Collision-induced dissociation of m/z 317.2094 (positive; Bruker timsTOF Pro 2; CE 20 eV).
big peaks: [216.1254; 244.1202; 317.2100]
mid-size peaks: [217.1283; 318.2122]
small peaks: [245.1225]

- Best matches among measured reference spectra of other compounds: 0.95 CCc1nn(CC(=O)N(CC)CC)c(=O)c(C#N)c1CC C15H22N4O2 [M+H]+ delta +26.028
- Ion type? [M+H]+
- Neutral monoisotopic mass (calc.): 316.2012
- Candidate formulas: C14H29N4O2P (-2.2 ppm), C16H24N6O (+3.0 ppm), C18H30F2S (-4.8 ppm), C11H24F4N6 (+7.2 ppm), C18H33ClS (+9.4 ppm); 17 CHNOPSFCl formulas within 10 ppm
- Identify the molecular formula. C16H24N6O
- Which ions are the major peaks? 244.1202 C12H14N5O+; 216.1254 C11H14N5+
- Exam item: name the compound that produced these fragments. 2-{[6-(3,5-dimethyl-1H-pyrazol-1-yl)pyrazin-2-yl](methyl)amino}-N,N-diethylacetamide
- 2D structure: CCN(CC)C(=O)CN(C)c1cncc(-n2nc(C)cc2C)n1
